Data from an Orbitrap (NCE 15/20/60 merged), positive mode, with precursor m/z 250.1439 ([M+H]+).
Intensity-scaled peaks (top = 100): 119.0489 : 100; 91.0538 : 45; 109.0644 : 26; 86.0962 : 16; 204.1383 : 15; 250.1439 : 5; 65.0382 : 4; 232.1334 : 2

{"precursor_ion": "C14H20NO3+", "fragments": "204.1383 C13H18NO+; 119.0489 C8H7O+; 91.0538 C7H7+; 86.0962 C5H12N+; 65.0382 C5H5+", "neutral_losses": "CH2O2 (formic acid (or H2O + CO)) to 204.1383", "diagnostic_ions": "86.0962 = leucine/isoleucine immonium", "formula": "C14H19NO3", "groups": "carboxylic acid, amide, benzene ring", "smiles": "O=C(O)C(CC(C)C)NC(=O)c1cccc(C)c1"}
